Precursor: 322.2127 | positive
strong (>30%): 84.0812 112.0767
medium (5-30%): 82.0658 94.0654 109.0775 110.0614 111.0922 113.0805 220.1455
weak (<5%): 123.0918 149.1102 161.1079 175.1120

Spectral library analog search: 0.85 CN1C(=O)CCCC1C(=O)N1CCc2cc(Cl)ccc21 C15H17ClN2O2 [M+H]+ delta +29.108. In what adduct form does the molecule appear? [M+H]+. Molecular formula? C17H27N3O3. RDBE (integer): 6. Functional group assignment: amide, methoxy, piperidine. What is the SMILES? C1CC(c2nc(C(C)(OC)C3CC3)no2)CCN1C(=O)CCC. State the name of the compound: 1-{4-[3-(1-cyclopropyl-1-methoxyethyl)-1,2,4-oxadiazol-5-yl]piperidin-1-yl}butan-1-one. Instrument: Bruker timsTOF Pro 2. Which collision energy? 40 eV. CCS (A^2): 170.3.
